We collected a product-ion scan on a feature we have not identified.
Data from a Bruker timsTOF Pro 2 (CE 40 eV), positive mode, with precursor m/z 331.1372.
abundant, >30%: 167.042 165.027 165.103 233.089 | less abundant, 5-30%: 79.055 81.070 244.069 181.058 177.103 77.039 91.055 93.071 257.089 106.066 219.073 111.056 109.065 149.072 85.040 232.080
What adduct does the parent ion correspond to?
[M+H]+
Annotated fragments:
233.089 C13H11F2N2+; 181.058 C9H7F2N2+; 177.103 C10H13N2O+; 167.042 C8H5F2N2+; 165.103 C9H13N2O+; 165.027 C8H3F2N2+; 81.070 C6H9+; 79.055 C6H7+
Proposed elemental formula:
C17H16F2N4O
Compute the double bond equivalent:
11
Substructure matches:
aniline nitrogen; nitrile; benzene ring; piperidine; aryl fluoride
Please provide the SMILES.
Cc1nnc(C2CC23CCN(c2c(F)cc(C#N)cc2F)CC3)o1
